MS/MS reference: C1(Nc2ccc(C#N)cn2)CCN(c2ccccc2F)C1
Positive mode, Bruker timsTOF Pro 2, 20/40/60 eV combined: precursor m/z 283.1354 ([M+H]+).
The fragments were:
75.024 (3, C6H3+), 77.039 (6, C6H5+), 95.030 (15, C6H4F+), 103.030 (15, C6H3N2+), 109.046 (6, C7H6F+), 122.041 (36, C7H5FN+), 124.056 (19, C7H7FN+), 136.056 (8, C8H7FN+), 144.056 (47, C8H6N3+), 162.072 (4, C10H9FN+), 164.087 (33, C10H11FN+), 172.088 (14, C10H10N3+), 283.136 (100, C16H16FN4+)
